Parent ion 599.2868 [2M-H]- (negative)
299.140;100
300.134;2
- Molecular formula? C17H20N2O3
- Top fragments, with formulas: 299.140 C17H19N2O3-
- Which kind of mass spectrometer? Bruker timsTOF Pro 2
- Energy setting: 40 eV
- Collision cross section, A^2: 248.9
